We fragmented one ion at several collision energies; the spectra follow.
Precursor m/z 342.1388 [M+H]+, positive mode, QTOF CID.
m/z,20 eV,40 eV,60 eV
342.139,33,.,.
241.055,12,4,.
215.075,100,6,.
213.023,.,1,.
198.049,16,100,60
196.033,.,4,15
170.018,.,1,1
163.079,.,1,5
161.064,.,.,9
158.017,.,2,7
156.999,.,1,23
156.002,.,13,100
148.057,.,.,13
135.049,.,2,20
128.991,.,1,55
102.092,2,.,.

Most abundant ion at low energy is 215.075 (C10H13ClFN2+); at high energy it is 156.002 (C7H4ClFN+).
{"fragments": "241.055 C11H11ClFN2O+, 215.075 C10H13ClFN2+, 198.049 C10H10ClFN+, 196.033 C10H8ClFN+, 156.002 C7H4ClFN+, 148.057 C9H7FN+, 135.049 C8H6FN+, 128.991 C6H3ClF+", "formula": "C16H21ClFN3O2", "smiles": "O=C(NC1CCOCC1)NC1CCN(c2ccc(F)c(Cl)c2)C1"}
